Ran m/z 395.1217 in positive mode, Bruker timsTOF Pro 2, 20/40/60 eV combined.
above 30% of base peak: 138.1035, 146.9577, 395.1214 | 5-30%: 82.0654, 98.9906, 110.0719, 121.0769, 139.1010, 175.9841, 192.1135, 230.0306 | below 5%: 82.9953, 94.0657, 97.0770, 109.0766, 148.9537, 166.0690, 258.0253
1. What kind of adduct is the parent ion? [M+H]+
2. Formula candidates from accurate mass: C12H24ClFN2O9 (-2.6 ppm), C17H22N4O3S2 (+2.8 ppm), C11H23N8O2PS2 (+5.4 ppm), C20H24FO3PS (-6.0 ppm); 185 CHNOPSFCl formulas within 10 ppm
3. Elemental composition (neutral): C17H22N4O3S2
4. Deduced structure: Cn1nc2c(c1NC(=O)C1CCN(S(=O)(=O)c3cccs3)CC1)CCC2
